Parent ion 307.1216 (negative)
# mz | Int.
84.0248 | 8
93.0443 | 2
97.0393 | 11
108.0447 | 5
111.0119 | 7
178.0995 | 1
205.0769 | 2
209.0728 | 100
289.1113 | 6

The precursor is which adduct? [M-H]-. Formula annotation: C14H17FN4O3. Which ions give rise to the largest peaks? 289.1113 C14H14FN4O2-, 209.0728 C10H10FN2O2-, 108.0447 C6H6NO-, 97.0393 C4H5N2O-, 84.0248 C4H3FN-. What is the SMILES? Cc1noc(CC2(O)CCCN(C(=O)c3cc(F)c[nH]3)C2)n1. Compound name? 1-(4-fluoro-1H-pyrrole-2-carbonyl)-3-[(3-methyl-1,2,4-oxadiazol-5-yl)methyl]piperidin-3-ol. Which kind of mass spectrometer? Bruker timsTOF Pro 2. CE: stepped 20/40/60 eV. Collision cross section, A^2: 188.8.
